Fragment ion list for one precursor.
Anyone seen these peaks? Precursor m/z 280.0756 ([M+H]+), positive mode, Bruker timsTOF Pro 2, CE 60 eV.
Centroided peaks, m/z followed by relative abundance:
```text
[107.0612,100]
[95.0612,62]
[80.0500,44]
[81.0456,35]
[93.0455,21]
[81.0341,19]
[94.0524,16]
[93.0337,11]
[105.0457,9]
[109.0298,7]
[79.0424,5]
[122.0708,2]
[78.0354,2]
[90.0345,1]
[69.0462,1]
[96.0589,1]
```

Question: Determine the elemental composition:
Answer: C12H13N3O3S
Question: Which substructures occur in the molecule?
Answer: phenol, sulfonamide, benzene ring, pyrazole
Question: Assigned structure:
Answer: O=S(=O)(c1ccccc1O)N1CC(c2cc[nH]n2)C1
